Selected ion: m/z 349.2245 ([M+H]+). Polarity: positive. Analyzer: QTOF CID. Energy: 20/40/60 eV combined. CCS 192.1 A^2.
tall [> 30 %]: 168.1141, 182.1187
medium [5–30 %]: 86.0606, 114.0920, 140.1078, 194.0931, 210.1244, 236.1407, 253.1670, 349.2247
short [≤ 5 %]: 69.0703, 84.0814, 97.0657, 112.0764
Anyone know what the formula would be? C18H28N4O3. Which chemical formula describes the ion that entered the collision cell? C18H29N4O3+. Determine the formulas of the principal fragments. 182.1187 C10H16NO2+, 168.1141 C8H14N3O+, 140.1078 C8H14NO+. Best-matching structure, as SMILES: n1oc(C2CCN(C(=O)CC(C)NC(=O)C3CCCC3)CC2)nc1C.
